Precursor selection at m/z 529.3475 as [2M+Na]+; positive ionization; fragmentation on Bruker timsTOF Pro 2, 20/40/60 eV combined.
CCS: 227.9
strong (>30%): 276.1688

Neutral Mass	253.1790
Formula	C13H23N3O2
Fragments	276.1688 C13H23N3NaO2+
